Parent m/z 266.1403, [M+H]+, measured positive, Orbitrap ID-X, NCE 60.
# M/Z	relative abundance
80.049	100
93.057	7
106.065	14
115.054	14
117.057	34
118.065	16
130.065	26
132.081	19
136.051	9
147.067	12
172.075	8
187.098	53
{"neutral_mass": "265.1327", "formula": "C15H15N5", "precursor_ion": "C15H16N5+", "smiles": "Cc1cc(C#N)nc(N2CCCC2c2cccnc2)n1"}
